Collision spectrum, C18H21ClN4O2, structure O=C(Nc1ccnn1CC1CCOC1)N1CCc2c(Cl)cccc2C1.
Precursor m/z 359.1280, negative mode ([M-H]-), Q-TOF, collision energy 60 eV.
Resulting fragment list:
164.027 3 C9H7ClN-
136.088 14 C7H10N3-
132.056 7 C7H6N3-
130.062 3
107.013 5
94.040 4 C4H4N3-
82.041 100 C3H4N3-
81.033 30
CCS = 187.6
